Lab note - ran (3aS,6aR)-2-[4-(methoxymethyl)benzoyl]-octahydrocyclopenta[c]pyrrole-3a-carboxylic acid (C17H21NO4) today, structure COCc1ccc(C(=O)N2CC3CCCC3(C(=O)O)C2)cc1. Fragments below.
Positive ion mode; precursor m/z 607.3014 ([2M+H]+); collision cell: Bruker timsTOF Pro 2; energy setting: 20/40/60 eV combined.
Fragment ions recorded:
s (30-100%): 149.061 [C9H9O2+]	304.155 [C17H22NO4+] | m (5-30%): 258.149 [C16H20NO2+] | w (0-5%): 286.144 [C17H20NO3+]
CCS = 237.8
